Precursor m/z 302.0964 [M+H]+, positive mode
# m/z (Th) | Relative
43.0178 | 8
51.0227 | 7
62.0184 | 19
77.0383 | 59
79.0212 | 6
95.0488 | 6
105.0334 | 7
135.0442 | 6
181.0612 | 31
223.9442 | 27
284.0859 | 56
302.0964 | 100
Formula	C15H15N3O2S
Rdbe	10
Smiles	CSc1ccccc1NC(=O)c1cc2c(nn1)CCOC2
Instrument	Orbitrap ID-X
Collision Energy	merged NCE 20/30/60
